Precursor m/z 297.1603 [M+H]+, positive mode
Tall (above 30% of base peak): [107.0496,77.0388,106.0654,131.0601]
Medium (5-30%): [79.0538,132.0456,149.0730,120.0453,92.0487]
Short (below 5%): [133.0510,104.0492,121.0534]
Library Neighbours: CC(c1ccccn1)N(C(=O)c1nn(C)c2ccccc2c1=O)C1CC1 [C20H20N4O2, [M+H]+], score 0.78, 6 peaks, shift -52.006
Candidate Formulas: C13H23F3N2S (-1.3 ppm), C18H20N2O2 (+1.8 ppm), C8H21FN8OS (-4.3 ppm), C10H25ClN6S (-6.7 ppm), C11H25N2O5P (+9.8 ppm); 24 CHNOPSFCl formulas within 10 ppm
Formula: C18H20N2O2
Precursor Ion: C18H21N2O2+
Fragments: 107.0496 C7H7O+; 106.0654 C7H8N+; 77.0388 C6H5+
Diagnostic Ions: 107.0496 = hydroxybenzyl, 77.0388 = phenyl
Smiles: CC(CCc1ccc(O)cc1)Nc1ccc2c(c1)C(=O)NC2
Instrument: Bruker timsTOF Pro 2
Collision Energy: 60 eV
Ccs: 165.8
